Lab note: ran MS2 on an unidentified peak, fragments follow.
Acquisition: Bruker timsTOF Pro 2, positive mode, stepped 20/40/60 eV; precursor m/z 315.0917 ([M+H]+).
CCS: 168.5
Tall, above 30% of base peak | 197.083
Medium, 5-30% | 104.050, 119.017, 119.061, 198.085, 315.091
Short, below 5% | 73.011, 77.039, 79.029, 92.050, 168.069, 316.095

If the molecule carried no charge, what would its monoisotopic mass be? 314.0837
Precursor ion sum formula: C15H15N4O2S+
Annotated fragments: 197.083 C11H9N4+, 119.017 C4H7O2S+, 77.039 C6H5+, 73.011 C3H5S+
What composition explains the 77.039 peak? C6H5+
From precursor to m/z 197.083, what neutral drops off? C4H6O2S
Substructure-indicative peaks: 77.039 = phenyl
So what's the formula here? C15H14N4O2S
RDB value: 11
What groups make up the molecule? carboxylic acid, thioether, benzene ring
Propose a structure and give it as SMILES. CC(CSc1ccc2nnc(-c3ccccc3)n2n1)C(=O)O
